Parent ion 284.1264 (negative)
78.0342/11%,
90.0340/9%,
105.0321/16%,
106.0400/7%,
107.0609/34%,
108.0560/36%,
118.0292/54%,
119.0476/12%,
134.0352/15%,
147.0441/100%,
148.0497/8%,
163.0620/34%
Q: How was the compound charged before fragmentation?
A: [M-H]-
Q: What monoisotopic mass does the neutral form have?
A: 285.1338
Q: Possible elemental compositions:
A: C13H15N7O (-0.5 ppm), C18H17F2N (+2.7 ppm), C12H19F4NO2 (-5.3 ppm); 24 CHNOPSFCl formulas within 10 ppm
Q: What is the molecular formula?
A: C13H15N7O
Q: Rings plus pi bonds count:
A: 10
Q: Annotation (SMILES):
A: O=c1cc(CN2CCCC2c2ncn[nH]2)[nH]c2ccnn12
Q: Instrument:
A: Bruker timsTOF Pro 2
Q: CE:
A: 60 eV
Q: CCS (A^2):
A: 175.4
